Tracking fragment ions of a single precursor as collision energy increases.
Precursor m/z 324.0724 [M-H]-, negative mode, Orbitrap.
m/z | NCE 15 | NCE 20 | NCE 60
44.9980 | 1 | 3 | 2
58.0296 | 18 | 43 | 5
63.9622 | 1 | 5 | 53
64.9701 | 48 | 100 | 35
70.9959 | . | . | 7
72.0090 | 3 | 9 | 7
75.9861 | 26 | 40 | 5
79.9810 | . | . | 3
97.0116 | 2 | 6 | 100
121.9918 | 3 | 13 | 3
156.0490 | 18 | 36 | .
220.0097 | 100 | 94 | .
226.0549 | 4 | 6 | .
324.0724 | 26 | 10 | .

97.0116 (C5H5S-) becomes the base peak at high energy, while 220.0097 (C7H10NO3S2-) holds that role at low energy.
Q: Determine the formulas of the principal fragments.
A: 220.0097 C7H10NO3S2-; 156.0490 C7H10NOS-; 121.9918 C2H4NO3S-; 97.0116 C5H5S-; 75.9861 CH2NOS-; 64.9701 HO2S-; 63.9622 O2S-; 58.0296 C2H4NO-
Q: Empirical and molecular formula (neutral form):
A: C15H19NO3S2
Q: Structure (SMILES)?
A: Cc1ccsc1C(O)CNS(=O)(=O)CCc1ccccc1
